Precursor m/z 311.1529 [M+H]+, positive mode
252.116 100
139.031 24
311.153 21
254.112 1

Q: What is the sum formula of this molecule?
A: C16H23ClN2O2
Q: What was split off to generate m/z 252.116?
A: C2H5NO
Q: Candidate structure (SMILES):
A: Clc1cc(CNC(CC(N)=O)C2CCOCC2)ccc1C
Q: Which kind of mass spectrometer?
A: Bruker timsTOF Pro 2
Q: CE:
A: 20 eV
Q: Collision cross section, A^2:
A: 175.3
